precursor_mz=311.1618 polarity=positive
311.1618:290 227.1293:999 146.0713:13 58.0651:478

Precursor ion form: [M+H]+. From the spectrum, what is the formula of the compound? C16H18N6O. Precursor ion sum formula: C16H19N6O+. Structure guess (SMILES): Cc1nnc(CN2CC3CN(c4ccc(C#N)cn4)CC3C2)o1. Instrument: Orbitrap ID-X. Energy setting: NCE 20%.
